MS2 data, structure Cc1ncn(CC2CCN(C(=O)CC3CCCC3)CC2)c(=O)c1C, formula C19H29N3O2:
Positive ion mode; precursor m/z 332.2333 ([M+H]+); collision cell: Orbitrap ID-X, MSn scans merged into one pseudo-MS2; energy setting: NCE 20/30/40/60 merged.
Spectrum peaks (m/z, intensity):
30-100%: [98.0963 [C6H12N+]]
5-30%: [41.0386 [C3H5+], 55.0541 [C4H7+], 69.0698 [C5H9+], 83.0853 [C6H11+], 222.1602 [C12H20N3O+], 332.2334 [C19H30N3O2+]]
0-5%: [70.0650 [C4H8N+]]
